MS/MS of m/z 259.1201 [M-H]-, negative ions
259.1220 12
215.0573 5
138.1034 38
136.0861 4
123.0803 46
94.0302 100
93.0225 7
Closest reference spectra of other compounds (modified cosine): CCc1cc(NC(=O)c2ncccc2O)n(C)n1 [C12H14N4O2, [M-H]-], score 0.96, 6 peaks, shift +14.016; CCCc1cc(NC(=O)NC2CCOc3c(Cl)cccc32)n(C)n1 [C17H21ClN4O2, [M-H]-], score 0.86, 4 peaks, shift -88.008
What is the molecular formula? C13H16N4O2
Interpreted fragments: 215.0573 C10H7N4O2-, 138.1034 C7H12N3-, 94.0302 C5H4NO-
Notes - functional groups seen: amide; pyridine; pyrazole
Proposed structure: CCCc1cc(NC(=O)c2ncccc2O)n(C)n1
Instrument: Bruker timsTOF Pro 2
Collision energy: 40 eV
CCS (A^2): 164.3
